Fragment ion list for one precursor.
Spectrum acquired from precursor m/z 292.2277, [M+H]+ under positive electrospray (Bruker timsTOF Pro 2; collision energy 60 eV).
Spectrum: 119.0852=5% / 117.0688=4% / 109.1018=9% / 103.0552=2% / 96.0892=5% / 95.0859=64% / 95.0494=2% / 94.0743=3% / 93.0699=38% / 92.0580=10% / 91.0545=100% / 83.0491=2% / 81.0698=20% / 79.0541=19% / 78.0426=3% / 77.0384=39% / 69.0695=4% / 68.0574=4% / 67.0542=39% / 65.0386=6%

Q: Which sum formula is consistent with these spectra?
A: C18H29NO2
Q: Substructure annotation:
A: amide
Q: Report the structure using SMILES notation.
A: C1COCCC12CCCC2NC(=O)C1CC12CCCCC2
